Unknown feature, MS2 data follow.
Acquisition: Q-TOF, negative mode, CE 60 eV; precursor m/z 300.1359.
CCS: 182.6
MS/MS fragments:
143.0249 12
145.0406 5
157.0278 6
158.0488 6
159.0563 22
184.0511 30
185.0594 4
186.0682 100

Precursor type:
[M-H]-
Formula:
C16H19N3O3
Canonical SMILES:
OC(=O)C1CN(c2nc3ccc(OC)cc3nc2C)CC1C
